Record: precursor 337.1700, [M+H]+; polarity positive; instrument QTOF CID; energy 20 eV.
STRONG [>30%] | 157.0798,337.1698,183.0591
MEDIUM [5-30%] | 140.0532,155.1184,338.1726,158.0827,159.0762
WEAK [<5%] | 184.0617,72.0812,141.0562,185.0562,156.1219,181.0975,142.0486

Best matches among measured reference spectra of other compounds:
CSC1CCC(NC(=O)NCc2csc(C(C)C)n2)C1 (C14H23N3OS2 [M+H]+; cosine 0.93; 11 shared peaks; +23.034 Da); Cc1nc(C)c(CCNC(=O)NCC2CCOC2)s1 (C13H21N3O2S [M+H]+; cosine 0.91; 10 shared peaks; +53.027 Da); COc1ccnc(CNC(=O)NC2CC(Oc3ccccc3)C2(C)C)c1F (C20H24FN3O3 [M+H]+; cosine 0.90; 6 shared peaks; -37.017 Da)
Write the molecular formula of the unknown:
C16H24N4O2S
Structure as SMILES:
C1C(=O)N(C2CC2)CC1CNC(=O)NCc1nc(C(C)C)cs1
